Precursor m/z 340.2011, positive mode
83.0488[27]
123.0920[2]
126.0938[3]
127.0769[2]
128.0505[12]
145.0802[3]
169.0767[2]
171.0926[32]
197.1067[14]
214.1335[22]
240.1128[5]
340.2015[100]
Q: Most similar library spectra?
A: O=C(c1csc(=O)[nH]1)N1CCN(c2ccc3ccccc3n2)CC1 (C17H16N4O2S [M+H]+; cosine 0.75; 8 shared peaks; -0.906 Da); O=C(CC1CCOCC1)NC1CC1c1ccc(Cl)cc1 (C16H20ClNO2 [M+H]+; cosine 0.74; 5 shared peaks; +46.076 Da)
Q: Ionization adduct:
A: [M+H]+
Q: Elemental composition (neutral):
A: C20H25N3O2
Q: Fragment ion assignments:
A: 214.1335 C13H16N3+, 171.0926 C11H11N2+, 83.0488 C5H7O+
Q: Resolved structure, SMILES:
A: CC1CC(C(=O)N2CCN(c3ccc4ccccc4n3)CC2)C(C)O1
Q: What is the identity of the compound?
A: 2-[4-(2,5-dimethyloxolane-3-carbonyl)piperazin-1-yl]quinoline
Q: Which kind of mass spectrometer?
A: Bruker timsTOF Pro 2
Q: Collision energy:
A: stepped 20/40/60 eV
Q: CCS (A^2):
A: 182.7
